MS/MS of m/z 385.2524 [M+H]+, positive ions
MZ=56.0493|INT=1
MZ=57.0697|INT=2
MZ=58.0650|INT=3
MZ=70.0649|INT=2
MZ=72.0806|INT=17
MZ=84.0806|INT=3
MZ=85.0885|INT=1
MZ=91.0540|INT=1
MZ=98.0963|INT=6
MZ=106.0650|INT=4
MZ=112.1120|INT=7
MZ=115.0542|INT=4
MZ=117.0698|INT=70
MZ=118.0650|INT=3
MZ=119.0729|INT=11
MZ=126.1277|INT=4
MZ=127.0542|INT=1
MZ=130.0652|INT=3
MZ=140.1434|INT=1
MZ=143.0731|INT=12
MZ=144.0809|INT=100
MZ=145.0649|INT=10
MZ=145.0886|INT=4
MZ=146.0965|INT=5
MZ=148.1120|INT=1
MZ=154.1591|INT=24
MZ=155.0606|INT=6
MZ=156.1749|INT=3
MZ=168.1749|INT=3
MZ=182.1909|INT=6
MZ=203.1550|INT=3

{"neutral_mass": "384.2447", "formula": "C20H36N2O3S", "fragments": "154.1591 C10H20N+, 145.0649 C10H9O+, 144.0809 C10H10N+, 143.0731 C10H9N+, 119.0729 C8H9N+, 117.0698 C9H9+, 112.1120 C7H14N+, 72.0806 C4H10N+", "rdbe": "4", "class": "Benzene and substituted derivatives / Phenylbutylamines", "smiles": "CCCCCCCN(CC)CCCC(O)c1ccc(NS(C)(=O)=O)cc1", "name": "Ibutilide", "instrument": "Orbitrap ID-X", "collision_energy": "60% (normalized)"}
